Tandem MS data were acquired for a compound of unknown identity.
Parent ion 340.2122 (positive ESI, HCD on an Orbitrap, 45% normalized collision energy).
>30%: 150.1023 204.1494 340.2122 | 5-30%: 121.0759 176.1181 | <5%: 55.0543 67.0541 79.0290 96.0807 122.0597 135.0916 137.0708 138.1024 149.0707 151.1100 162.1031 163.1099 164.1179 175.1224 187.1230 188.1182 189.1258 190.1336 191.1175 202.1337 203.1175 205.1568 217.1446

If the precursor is [M+H]+, then M = 340.2122 - 1.0073 = 339.2049 Da.
Candidates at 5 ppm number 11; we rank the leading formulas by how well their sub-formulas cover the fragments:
C19H25N5O -2.9 ppm, 100%
C11H27ClFN9 -3.8 ppm, 45%
C14H25F4N5 +0.9 ppm, 4%
C12H30N5O4P +4.1 ppm, 4%
C18H29NO5 +1.0 ppm, 3%
Looks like C19H25N5O is the answer: fragments fit, -2.9 ppm, RDBE 10.
Diagnostic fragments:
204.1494 C12H18N3+, loss of C7H8N2O
202.1337 C12H16N3+, loss of C7H10N2O
190.1336 C11H16N3+, loss of C8H10N2O
176.1181 C10H14N3+, loss of C9H12N2O
150.1023 C8H12N3+, loss of C11H14N2O
137.0708 C7H9N2O+, loss of C12H17N3
121.0759 C7H9N2+, loss of C12H17N3O
With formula C19H25N5O, the structure that explains the spectrum is C1CC1c1ccc(OCC2CCN(c3ccnc(C(C)C)n3)C2)nn1.
Without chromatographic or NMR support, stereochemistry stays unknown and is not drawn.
